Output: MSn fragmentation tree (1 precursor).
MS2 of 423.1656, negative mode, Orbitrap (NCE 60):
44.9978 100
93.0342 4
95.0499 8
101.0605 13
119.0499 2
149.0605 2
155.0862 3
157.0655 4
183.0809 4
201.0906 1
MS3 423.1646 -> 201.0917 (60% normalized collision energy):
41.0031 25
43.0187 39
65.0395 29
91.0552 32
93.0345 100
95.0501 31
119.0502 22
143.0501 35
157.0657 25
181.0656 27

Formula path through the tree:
C21H27O9- -(C8H14O7)-> C13H13O2-
{"adduct": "[M+HCOO]-", "formula": "C20H26O7", "np_class": "Terpenoids; Sesquiterpenoids; Germacrane sesquiterpenoids", "smiles": "C=C1C(=O)OC2C=C(CO)CCC=C(C=O)C(O)C(OC(=O)C(C)CC)C12"}
